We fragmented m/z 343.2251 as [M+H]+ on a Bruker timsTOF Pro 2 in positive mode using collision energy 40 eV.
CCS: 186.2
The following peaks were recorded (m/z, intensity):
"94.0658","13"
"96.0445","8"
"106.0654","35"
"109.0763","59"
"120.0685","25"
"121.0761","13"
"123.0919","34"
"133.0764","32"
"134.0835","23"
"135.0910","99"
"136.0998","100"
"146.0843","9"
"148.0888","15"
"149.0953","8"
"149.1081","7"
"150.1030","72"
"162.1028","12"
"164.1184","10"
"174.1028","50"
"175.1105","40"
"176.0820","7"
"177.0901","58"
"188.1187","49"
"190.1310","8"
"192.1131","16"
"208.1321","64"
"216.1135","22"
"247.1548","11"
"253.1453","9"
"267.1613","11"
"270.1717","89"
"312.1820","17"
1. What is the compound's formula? C18H26N6O
2. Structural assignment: c1(N(C)C)cc(CNC2CC(=O)N(C)C2c2cnn(C)c2C)ccn1
